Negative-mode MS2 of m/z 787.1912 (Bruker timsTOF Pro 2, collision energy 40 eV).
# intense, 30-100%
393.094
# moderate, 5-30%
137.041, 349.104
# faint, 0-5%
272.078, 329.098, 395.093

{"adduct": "[2M-H]-", "neutral_mass": "394.0999", "formula": "C18H19FN2O5S", "smiles": "CC1(C)COC(c2cccc(F)c2)CN1S(=O)(=O)c1cncc(C(=O)O)c1"}
